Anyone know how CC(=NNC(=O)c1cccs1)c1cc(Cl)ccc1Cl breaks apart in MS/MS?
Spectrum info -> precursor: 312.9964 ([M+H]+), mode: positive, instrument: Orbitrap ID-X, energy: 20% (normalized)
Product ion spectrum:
m/z         rel. int. % annotation
85.011      4           C4H5S+
110.990     6           C5H3OS+
185.987     100         C8H6Cl2N+
228.993     29          C9H7Cl2N2O+
312.997     83          C13H11Cl2N2OS+
